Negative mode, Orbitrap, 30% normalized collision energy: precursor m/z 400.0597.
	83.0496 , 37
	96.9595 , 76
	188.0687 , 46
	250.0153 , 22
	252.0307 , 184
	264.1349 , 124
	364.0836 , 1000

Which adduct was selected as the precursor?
[M+Cl]-
Formula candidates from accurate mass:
C12H25ClFNO4S2 (+1.5 ppm), C15H18F3NO4S (-1.5 ppm), C15H24ClNO3S2 (+4.6 ppm); 58 CHNOPSFCl formulas within 5 ppm
What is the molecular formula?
C15H18F3NO4S
Assign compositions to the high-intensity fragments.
364.0836 C15H17F3NO4S-; 96.9595 HO4S-; 83.0496 C5H7O-
Functional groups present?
amide; sulfone; alcohol; benzene ring; trifluoromethyl
Translate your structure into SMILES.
CS(=O)(=O)c1cc(CNC(=O)C2(O)CCCC2)cc(C(F)(F)F)c1
